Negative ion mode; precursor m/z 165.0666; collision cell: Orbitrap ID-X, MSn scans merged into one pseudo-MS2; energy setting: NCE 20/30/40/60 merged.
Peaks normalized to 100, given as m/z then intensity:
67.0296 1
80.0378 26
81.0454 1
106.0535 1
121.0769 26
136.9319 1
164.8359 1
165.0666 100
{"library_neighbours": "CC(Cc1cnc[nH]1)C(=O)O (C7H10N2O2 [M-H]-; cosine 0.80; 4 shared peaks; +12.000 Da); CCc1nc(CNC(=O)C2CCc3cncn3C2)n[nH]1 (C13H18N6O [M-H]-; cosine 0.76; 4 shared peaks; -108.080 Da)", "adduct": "[M-H]-", "neutral_mass": "166.0742", "formula": "C8H10N2O2", "smiles": "O=C(O)C1CCn2cncc2C1"}
